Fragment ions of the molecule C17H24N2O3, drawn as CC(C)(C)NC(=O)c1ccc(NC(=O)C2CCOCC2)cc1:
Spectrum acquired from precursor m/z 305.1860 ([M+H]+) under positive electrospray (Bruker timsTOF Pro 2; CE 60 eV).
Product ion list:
Strong [30-100%]: 120.0447 [C7H6NO+], 92.0499 [C6H6N+] | Medium [5-30%]: 94.0654 [C6H8N+], 107.0611 [C6H7N2+], 77.0394 [C6H5+], 103.0183 [C7H3O+] | Weak [0-5%]: 121.0285, 137.0720 [C7H9N2O+]
